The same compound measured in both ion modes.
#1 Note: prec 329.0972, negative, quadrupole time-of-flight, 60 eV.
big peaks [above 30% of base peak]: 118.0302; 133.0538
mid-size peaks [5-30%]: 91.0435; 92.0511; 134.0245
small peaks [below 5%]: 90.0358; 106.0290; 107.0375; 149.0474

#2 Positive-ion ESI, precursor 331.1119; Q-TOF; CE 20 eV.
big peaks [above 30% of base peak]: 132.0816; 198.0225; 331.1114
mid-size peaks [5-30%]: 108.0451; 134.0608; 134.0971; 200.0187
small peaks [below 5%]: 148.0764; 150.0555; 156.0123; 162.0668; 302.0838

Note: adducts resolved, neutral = 330.1045 from 329.0972 as [M-H]-; 330.1046 from 331.1119 as [M+H]+.
formula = C17H18N2O3S
fragments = from the [M+H]+ precursor, 198.0225 C8H8NO3S+; 134.0971 C9H12N+; 134.0608 C8H8NO+; 132.0816 C9H10N+
smiles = CC(=O)Nc1ccc(S(=O)(=O)N2CCCc3ccccc32)cc1
